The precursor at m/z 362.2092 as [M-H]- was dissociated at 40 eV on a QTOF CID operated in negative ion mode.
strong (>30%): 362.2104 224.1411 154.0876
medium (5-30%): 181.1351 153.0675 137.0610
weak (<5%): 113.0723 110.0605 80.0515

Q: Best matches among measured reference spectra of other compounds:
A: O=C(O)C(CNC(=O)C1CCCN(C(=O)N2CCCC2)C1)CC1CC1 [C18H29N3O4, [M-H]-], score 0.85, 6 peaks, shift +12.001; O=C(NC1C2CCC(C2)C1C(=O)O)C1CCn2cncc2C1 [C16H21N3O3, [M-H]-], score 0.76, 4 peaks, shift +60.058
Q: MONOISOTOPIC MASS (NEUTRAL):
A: 363.2158
Q: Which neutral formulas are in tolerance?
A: C16H30FN3O5 (-1.3 ppm), C19H29N3O4 (+1.8 ppm), C22H31ClFN (+9.8 ppm); 30 CHNOPSFCl formulas within 10 ppm
Q: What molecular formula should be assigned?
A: C19H29N3O4
Q: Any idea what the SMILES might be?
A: N1(C(=O)N2CCCC2)CCC(C(=O)NC2C3CCC(C3)C2C(=O)O)CC1
Q: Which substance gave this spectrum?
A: rac-(1R,2S,3R,4S)-3-[1-(pyrrolidine-1-carbonyl)piperidine-4-amido]bicyclo[2.2.1]heptane-2-carboxylic acid
